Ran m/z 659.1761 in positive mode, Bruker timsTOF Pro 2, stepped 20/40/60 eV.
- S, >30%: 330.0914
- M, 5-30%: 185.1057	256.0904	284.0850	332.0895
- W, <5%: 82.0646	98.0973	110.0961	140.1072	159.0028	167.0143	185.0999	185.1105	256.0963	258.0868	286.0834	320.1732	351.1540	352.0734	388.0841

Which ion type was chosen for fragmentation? [2M+H]+
Assigned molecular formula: C15H17ClFNO4
Write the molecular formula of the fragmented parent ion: C30H35Cl2F2N2O8+
Annotate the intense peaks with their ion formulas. 284.0850 C14H16ClFNO2+; 256.0904 C13H16ClFNO+; 98.0973 C6H12N+
What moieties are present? carboxylic acid; amide; benzene ring; pyrrolidine; aryl fluoride; aryl chloride
2D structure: CC1CN(C(=O)COc2ccc(F)c(Cl)c2)CC1(C)C(=O)O
